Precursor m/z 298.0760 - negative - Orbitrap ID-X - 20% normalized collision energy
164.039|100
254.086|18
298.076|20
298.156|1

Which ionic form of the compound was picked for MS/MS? [M-H]-
Formula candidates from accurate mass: C12H15FN3O3P (-0.8 ppm), C11H11F2N5O3 (+0.9 ppm), C13H17NO5S (+1.8 ppm), C9H16F2N3O4P (-4.6 ppm); 18 CHNOPSFCl formulas within 5 ppm
Candidate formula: C13H17NO5S
Substructure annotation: carboxylic acid, sulfonamide, benzene ring, morpholine
Putative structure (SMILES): Cc1c(C(=O)O)cccc1S(=O)(=O)N1CCOC(C)C1
